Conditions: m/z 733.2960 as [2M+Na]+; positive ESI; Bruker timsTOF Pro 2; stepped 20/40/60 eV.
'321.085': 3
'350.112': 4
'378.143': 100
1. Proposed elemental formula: C19H21N3O4
2. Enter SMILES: COc1ccc(NC(=O)c2coc(C3CCC3)n2)c(C(=O)NC2CC2)c1
3. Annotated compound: 2-cyclobutyl-N-[2-(cyclopropylcarbamoyl)-4-methoxyphenyl]-1,3-oxazole-4-carboxamide
